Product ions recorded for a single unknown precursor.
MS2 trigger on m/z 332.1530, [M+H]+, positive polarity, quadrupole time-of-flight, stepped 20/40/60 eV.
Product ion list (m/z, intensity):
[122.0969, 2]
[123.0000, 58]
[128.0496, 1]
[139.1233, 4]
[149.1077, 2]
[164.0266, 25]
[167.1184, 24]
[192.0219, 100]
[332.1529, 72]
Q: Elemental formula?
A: C18H22ClN3O
Q: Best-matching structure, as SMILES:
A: Cn1c(C(=O)N2CCC3CNCC3CC2)c(Cl)c2ccccc21
